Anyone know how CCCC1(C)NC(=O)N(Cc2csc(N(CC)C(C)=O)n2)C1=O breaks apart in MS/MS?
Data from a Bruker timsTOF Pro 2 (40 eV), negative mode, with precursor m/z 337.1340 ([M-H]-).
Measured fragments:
111.058 10
122.071 6
155.082 100
155.085 15
